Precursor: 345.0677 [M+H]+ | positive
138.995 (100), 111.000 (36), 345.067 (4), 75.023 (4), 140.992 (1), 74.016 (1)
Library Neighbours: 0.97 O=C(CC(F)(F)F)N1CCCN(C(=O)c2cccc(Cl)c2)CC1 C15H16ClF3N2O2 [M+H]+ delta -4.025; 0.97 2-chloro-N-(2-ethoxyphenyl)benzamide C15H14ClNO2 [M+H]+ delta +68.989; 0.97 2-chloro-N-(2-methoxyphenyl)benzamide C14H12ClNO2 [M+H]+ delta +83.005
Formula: C14H17ClN2O4S
Fragments: 138.995 C7H4ClO+; 111.000 C6H4Cl+; 75.023 C6H3+
Smiles: N1(S(=O)(=O)C2COC2)CCN(C(=O)c2ccc(Cl)cc2)CC1
Instrument: Bruker timsTOF Pro 2
Collision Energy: stepped 20/40/60 eV
Ccs: 258.3
